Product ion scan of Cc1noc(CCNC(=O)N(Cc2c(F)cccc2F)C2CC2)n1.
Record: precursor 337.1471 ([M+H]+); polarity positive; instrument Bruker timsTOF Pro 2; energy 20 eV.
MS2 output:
127.036 61
154.062 12
184.094 100
210.074 3
237.084 2
253.092 9
337.149 8
